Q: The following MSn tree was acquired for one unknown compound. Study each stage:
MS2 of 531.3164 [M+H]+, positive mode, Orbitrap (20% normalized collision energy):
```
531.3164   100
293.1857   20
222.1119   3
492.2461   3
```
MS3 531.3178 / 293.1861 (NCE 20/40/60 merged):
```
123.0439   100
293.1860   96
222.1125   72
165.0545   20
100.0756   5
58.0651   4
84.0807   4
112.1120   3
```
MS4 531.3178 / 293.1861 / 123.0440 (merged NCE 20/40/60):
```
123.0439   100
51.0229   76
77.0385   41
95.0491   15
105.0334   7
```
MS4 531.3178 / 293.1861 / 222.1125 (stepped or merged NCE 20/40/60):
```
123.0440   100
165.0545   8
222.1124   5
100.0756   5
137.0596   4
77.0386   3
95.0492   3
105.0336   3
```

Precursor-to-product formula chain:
C28H43N4O6+, minus C12H18N2O3 gives C16H25N2O3+, minus C9H18N2O gives C7H7O2+
C28H43N4O6+, minus C12H18N2O3 gives C16H25N2O3+, minus C4H9N gives C12H16NO3+
{"formula": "C28H42N4O6", "class": "Benzenoids / Phenols", "smiles": "NCCCN(CCCCNCCCNC(=O)CCc1ccc(O)c(O)c1)C(=O)CCc1ccc(O)c(O)c1", "name": "Kukoamine B", "main_family": "Solanaceae"}
